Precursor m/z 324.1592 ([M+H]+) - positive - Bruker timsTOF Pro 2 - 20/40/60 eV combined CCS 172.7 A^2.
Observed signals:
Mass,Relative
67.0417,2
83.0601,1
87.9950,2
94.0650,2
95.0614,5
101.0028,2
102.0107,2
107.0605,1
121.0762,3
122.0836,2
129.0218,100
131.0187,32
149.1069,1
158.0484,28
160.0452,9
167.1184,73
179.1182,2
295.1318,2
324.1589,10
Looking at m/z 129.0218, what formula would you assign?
C5H6ClN2+
Formula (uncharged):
C15H22ClN5O
Calculate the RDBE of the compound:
7
Substructure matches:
secondary amine; pyrazole; aryl chloride
Report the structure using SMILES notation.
Cn1cc(Cl)c(CNCC2CCCOC2c2ccnn2C)n1
